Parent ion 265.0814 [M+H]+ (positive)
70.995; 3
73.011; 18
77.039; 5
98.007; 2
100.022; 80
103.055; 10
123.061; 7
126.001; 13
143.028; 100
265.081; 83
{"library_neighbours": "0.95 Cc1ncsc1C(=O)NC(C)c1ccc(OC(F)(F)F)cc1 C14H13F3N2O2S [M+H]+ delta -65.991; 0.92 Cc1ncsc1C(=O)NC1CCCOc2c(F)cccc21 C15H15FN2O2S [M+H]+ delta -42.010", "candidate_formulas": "C11H18FO2PS (-3.0 ppm), C13H13FN2OS (+3.3 ppm), C7H15F3N2O3S (-5.4 ppm); 32 CHNOPSFCl formulas within 10 ppm", "formula": "C13H13FN2OS", "fragments": "143.028 C5H7N2OS+, 126.001 C5H4NOS+, 123.061 C8H8F+, 103.055 C8H7+, 100.022 C4H6NS+", "diagnostic_ions": "77.039 = phenyl", "smiles": "Cc1ncsc1C(=O)NC(C)c1ccc(F)cc1", "instrument": "Bruker timsTOF Pro 2", "collision_energy": "stepped 20/40/60 eV", "ccs": "165.9"}
